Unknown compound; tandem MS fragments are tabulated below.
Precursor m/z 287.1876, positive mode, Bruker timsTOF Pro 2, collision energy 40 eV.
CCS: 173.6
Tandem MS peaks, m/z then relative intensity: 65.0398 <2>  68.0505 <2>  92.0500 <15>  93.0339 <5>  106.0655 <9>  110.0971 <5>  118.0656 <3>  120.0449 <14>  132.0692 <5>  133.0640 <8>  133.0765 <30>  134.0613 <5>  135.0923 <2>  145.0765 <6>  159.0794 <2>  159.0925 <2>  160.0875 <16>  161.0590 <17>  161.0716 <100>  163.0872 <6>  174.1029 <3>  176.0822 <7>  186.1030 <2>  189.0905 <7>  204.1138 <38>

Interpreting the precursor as [M+H]+ gives M = 287.1876 - 1.0073, i.e. 286.1803 Da.
Of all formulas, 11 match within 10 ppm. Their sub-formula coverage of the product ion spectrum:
C13H23FN4O2 -0.6 ppm, 14%
C14H27N2O2P -2.4 ppm, 12%
C16H22N4O +3.4 ppm, 96%
C9H19FN10 +8.8 ppm, 26%
The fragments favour C16H22N4O (+3.4 ppm; RDBE 8).
Formulas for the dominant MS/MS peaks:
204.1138 C11H14N3O+, loss of C5H9N
161.0716 C9H9N2O+, loss of C7H14N2
161.0590 C8H7N3O+, loss of C8H16N
160.0875 C9H10N3+, loss of C7H13NO
133.0765 C8H9N2+, loss of C8H14N2O
120.0449 C7H6NO+, loss of C9H17N3
92.0500 C6H6N+, loss of C10H17N3O
Structural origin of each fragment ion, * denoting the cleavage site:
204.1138 *CCNC(=O)c1cnc(C)nc1C1CC1
161.0716 *C(=O)c1cnc(C)nc1C1CC1
161.0590 *NC(=O)c1cnc(*)nc1C1CC1
133.0765 *c1cnc(C)nc1C1CC1
Record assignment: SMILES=Cc1ncc(C(=O)NCCN2CC=CCC2)c(C2CC2)n1; formula=C16H22N4O
